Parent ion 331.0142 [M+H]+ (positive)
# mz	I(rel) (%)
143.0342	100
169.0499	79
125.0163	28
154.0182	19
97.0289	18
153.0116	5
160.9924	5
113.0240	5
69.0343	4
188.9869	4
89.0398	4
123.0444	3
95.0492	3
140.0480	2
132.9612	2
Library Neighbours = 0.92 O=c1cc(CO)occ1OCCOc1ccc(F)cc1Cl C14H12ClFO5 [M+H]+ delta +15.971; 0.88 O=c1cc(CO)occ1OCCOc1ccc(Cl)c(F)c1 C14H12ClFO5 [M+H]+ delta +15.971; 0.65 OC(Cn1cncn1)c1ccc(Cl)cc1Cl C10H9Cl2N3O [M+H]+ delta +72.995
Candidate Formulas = C14H12Cl2O5 (+2.3 ppm), C8H7ClF4N6S (-2.5 ppm), C19H7O4P (-3.9 ppm), C14H7N2O6P (+8.3 ppm); 110 CHNOPSFCl formulas within 10 ppm
Formula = C14H12Cl2O5
Diagnostic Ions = 125.0163 = chlorobenzyl
Smiles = Clc1ccc(Cl)cc1OCCOc1coc(CO)cc1=O
Instrument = Bruker timsTOF Pro 2
Collision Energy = 40 eV
Ccs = 172.2
